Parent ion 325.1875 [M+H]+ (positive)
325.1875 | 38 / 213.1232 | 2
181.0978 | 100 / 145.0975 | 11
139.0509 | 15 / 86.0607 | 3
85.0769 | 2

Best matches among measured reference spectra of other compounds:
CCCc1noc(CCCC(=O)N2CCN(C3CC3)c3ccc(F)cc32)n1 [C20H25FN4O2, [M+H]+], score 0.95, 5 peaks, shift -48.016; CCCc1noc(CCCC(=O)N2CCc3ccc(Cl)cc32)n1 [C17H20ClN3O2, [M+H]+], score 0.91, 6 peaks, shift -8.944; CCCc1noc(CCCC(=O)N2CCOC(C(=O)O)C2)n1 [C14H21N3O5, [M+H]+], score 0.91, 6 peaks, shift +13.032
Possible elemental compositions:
C15H30ClFN2S (0.0 ppm), C15H24N4O4 (+1.4 ppm), C15H25ClN6 (-8.3 ppm); 27 CHNOPSFCl formulas within 10 ppm
Identify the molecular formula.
C15H24N4O4
Formula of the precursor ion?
C15H25N4O4+
Formula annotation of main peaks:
181.0978 C9H13N2O2+, 145.0975 C6H13N2O2+, 139.0509 C6H7N2O2+
Compound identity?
N-methyl-4-[4-(3-propyl-1,2,4-oxadiazol-5-yl)butanoyl]morpholine-2-carboxamide
Best-matching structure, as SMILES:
CCCc1noc(CCCC(=O)N2CCOC(C(=O)NC)C2)n1
Instrument:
Bruker timsTOF Pro 2
Energy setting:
20 eV
Collision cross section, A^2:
171.6
